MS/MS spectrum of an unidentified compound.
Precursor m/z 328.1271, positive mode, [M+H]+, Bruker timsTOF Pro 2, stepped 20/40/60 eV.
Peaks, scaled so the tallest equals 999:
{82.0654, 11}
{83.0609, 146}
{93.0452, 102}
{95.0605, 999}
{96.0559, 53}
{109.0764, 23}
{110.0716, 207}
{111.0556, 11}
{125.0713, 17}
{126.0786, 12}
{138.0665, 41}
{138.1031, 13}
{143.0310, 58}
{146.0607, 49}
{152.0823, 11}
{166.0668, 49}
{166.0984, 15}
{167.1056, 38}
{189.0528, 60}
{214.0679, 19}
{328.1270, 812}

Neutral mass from [M+H]+: 328.1271 - 1.0073 = 327.1198 Da.
Accurate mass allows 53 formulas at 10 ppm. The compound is C15H16F3N3O2 (+1.1 ppm, 8 rings plus double bonds).
Diagnostic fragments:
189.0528 C9H8F3O+, loss of C6H9N3O
110.0716 C5H8N3+, loss of C10H9F3O2
95.0605 C5H7N2+, loss of C10H10F3NO2
93.0452 C5H5N2+, loss of C10H12F3NO2
83.0609 C4H7N2+, loss of C11H10F3NO2
Substructures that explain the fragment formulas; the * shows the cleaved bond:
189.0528 *C(C)Oc1ccccc1C(F)(F)F
110.0716 *NCc1c[nH]nc1C
95.0605 *Cc1c[nH]nc1C
93.0452 *Cc1c[nH]nc1C
Pretty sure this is Cc1n[nH]cc1CNC(=O)C(C)Oc1ccccc1C(F)(F)F - formula checks out as C15H16F3N3O2.
